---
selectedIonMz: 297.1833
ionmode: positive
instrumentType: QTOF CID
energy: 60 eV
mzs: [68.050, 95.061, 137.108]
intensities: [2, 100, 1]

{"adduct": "[M+H]+", "formula": "C16H20N6", "smiles": "Cc1nn(C(C)C)cc1CNc1nncn1-c1ccccc1", "name": "N-{[3-methyl-1-(propan-2-yl)-1H-pyrazol-4-yl]methyl}-4-phenyl-4H-1,2,4-triazol-3-amine"}
